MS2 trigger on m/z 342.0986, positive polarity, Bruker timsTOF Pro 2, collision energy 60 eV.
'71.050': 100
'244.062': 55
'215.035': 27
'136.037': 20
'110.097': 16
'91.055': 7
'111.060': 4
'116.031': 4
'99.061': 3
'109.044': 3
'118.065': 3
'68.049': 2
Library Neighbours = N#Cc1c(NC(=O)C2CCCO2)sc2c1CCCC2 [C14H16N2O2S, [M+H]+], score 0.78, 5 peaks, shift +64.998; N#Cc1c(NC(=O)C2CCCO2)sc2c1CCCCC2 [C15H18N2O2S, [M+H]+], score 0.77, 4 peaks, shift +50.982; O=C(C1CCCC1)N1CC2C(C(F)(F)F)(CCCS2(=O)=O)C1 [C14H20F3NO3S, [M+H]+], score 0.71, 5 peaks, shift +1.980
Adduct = [M+H]+
Neutral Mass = 341.0909
Formula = C13H18F3NO4S
Groups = amide, sulfone, pyrrolidine, trifluoromethyl
Smiles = O=C(C1CCCO1)N1CC2C(C(F)(F)F)(CCCS2(=O)=O)C1
